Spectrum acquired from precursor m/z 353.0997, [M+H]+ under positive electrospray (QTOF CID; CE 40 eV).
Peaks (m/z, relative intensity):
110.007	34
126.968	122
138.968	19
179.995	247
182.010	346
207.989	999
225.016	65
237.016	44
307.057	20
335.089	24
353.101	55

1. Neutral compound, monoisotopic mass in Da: 352.0915
2. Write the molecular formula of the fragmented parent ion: C16H21N2O3S2+
3. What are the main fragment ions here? 207.989 C9H6NOS2+, 182.010 C8H8NS2+, 179.995 C8H6NS2+
4. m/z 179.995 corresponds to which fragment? C8H6NS2+
5. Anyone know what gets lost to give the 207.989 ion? C7H15NO2
6. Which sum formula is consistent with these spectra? C16H20N2O3S2
7. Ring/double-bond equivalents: 8
8. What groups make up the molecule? amide, alcohol, thiophene, thiazole
9. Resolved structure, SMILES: Cc1nc(-c2cccs2)sc1C(=O)NCC(O)C1CCOCC1
